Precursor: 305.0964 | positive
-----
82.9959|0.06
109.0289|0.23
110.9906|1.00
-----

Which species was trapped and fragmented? [M+H]+
So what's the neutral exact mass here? 304.0882
Formulas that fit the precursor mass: C15H16N2O3S (+3.2 ppm), C16H9FN6 (+6.1 ppm), C17H17ClO3 (+8.2 ppm), C16H17O4P (+8.8 ppm); 60 CHNOPSFCl formulas within 10 ppm
Formula: C15H16N2O3S
Annotated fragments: 110.9906 C5H3OS+; 109.0289 C6H5O2+; 82.9959 C4H3S+
Moieties: amide; piperazine; furan; thiophene
SMILES: Cc1ccc(C(=O)N2CCN(C(=O)c3ccsc3)CC2)o1
Which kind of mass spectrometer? Bruker timsTOF Pro 2
Which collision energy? 40 eV
Collision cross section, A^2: 172.1
